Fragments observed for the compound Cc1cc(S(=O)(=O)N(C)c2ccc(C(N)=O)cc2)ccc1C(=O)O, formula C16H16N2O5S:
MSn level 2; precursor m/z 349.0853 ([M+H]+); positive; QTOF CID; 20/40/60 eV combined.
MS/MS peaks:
m/z = 105.058 106.065 132.045 149.071 181.088 194.097 267.114 331.075
height = 106 116 231 266 113 144 999 497
ion = [C7H7N+] [C7H8N+] [C8H6NO+] [C8H9N2O+] - - - [C16H15N2O4S+]
Ion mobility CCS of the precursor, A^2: 175.7
